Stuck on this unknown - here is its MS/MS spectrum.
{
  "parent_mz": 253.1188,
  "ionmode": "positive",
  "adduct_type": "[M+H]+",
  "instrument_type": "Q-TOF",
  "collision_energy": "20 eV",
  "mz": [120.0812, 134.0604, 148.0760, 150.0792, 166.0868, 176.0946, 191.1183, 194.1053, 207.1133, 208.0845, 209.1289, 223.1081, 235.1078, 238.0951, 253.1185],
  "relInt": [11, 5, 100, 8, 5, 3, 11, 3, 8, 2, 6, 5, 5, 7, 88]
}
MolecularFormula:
C12H16N2O4
Enter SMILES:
CN(C)c1cccc(C(=O)NC(CO)C(=O)O)c1
Which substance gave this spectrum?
(2S)-2-{[3-(dimethylamino)phenyl]formamido}-3-hydroxypropanoic acid
